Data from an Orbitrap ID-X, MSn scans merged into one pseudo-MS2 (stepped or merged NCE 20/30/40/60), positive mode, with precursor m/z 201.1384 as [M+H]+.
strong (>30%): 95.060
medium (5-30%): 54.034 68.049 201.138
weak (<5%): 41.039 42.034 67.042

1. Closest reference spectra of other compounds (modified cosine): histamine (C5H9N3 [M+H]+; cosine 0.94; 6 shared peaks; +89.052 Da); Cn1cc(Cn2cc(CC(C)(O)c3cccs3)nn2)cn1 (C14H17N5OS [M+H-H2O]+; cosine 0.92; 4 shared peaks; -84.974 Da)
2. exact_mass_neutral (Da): 200.1313
3. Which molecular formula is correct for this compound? C13H16N2
4. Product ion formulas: 95.060 C5H7N2+
5. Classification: Benzenoids > Benzene and substituted derivatives > Xylenes
6. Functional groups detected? benzene ring; imidazole
7. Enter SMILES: Cc1cccc(C(C)c2cnc[nH]2)c1C
